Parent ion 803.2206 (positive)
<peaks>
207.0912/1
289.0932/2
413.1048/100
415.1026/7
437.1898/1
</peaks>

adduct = [2M+Na]+
neutral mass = 390.1150
formula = C21H18N4O2S
precursor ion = C42H36N8NaO4S2+
rdbe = 15
groups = amide; benzene ring; pyridine; thiophene
smiles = c1sccc1-c1noc(CCC(=O)N(Cc2ccccc2)c2ccccn2)n1
instrument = Bruker timsTOF Pro 2
collision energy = 40 eV
ccs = 267.6
